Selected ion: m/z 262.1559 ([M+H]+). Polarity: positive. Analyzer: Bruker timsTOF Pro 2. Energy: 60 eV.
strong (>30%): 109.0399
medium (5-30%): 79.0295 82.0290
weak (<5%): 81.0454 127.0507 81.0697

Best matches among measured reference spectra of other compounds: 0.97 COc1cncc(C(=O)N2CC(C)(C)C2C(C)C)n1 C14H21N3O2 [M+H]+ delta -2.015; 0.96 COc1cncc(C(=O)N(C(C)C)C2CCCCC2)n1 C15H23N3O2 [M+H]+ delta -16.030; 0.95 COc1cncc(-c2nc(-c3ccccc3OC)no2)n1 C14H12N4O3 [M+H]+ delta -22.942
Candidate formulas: C14H19N3O2 (+3.4 ppm), C9H19F4N3O (+8.4 ppm), C11H23N3O2S (-9.5 ppm); 9 CHNOPSFCl formulas within 10 ppm
Formula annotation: C14H19N3O2
Exercise: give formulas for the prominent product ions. 109.0399 C5H5N2O+; 81.0454 C4H5N2+; 79.0295 C4H3N2+
Report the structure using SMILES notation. c1(OC)cncc(C(=O)N2CC(C)(C)C2C2CC2)n1
